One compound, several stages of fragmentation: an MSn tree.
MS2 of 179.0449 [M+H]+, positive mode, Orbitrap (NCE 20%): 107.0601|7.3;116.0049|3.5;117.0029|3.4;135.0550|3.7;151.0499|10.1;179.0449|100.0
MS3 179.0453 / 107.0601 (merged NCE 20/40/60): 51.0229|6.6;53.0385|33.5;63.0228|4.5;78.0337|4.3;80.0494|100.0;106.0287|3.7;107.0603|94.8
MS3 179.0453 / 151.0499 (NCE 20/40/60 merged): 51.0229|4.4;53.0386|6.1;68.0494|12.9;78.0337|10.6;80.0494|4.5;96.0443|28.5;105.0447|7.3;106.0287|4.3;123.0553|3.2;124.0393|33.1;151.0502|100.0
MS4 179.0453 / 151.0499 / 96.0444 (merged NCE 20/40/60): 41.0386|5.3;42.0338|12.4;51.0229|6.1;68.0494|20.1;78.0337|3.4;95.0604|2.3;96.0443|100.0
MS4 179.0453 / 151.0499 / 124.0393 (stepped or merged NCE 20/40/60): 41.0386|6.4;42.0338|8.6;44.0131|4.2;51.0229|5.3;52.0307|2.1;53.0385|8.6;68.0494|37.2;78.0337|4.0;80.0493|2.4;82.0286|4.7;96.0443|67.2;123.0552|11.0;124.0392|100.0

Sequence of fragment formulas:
C8H7N2O3+, minus C2O3 gives C6H7N2+
C8H7N2O3+, minus CO gives C7H7N2O2+, minus C2HNO gives C5H6NO+
C8H7N2O3+, minus CO gives C7H7N2O2+, minus CHN gives C6H6NO2+
{"formula": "C8H6N2O3", "smiles": "O=C(O)c1ccc2[nH][nH]c(=O)c2c1"}
